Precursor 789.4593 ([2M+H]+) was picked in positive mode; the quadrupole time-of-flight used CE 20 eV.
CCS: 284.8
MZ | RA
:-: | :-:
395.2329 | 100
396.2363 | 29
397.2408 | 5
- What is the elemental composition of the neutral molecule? C24H30N2O3
- Give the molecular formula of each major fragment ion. 395.2329 C24H31N2O3+
